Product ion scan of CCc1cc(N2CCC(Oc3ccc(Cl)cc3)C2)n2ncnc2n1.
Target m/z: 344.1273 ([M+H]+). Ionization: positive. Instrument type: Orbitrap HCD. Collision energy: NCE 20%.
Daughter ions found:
#m/z	rel_int	label
176.0933	8.5	C8H10N5+
217.1324	3.9
344.1273	100.0	C17H19ClN5O+
